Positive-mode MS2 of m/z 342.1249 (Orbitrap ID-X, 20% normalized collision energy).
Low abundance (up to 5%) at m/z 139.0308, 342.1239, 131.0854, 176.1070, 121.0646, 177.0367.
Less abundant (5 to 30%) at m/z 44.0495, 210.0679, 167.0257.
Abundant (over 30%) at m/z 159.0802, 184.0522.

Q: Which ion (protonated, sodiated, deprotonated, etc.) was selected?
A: [M+H]+
Q: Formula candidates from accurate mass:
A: C20H20ClNO2 (-1.9 ppm), C21H15N3O2 (+3.5 ppm), C16H21FNO4P (-4.7 ppm); 33 CHNOPSFCl formulas within 5 ppm
Q: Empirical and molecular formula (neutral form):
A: C20H20ClNO2
Q: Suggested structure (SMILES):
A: CC(Cc1cc2ccccc2o1)NC(=O)CCc1cccc(Cl)c1
Q: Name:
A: N-[1-(1-benzofuran-2-yl)propan-2-yl]-3-(3-chlorophenyl)propanamide
